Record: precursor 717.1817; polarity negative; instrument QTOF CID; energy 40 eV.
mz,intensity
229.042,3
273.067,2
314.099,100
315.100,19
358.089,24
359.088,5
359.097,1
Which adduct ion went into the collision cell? [2M-H]-. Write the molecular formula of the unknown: C17H17N3O4S. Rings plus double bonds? 11. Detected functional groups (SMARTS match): carboxylic acid; amide; lactam; benzene ring; thiazole. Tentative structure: O=C(NCc1nc(C(=O)O)cs1)c1cccc(CN2CCCC2=O)c1.
